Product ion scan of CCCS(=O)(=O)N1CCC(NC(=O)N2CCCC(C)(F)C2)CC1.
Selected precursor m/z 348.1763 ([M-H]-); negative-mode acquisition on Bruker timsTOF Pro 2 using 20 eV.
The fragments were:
188.116;7,231.081;75,328.170;100,348.180;7
Collision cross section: 183.7
